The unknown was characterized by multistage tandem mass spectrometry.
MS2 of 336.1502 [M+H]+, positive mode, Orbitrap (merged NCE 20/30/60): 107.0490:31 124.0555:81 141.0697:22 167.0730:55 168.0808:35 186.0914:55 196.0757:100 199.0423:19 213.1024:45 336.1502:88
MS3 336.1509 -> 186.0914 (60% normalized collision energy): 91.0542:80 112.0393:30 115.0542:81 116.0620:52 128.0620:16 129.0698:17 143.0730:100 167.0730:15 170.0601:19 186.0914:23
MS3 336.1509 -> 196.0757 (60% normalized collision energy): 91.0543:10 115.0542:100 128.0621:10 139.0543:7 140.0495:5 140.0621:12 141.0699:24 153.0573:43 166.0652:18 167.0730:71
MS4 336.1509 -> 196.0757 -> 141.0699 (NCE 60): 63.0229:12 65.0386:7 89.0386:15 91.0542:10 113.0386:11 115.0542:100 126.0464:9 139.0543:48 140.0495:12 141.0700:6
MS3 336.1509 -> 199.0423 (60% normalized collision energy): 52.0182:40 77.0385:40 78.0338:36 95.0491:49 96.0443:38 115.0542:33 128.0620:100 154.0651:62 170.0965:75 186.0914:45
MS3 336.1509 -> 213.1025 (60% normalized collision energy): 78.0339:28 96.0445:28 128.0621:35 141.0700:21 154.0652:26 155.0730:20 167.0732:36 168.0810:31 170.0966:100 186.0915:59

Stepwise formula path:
C20H19FN3O+ -(C7H9FN2)-> C13H10NO+ -(C2HNO)-> C11H9+
C20H19FN3O+ -(C7H6FN)-> C13H13N2O+
Which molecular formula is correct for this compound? C20H18FN3O
Compound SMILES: Cc1cccc(-c2cncc(C(=O)NC(C)c3ncccc3F)c2)c1
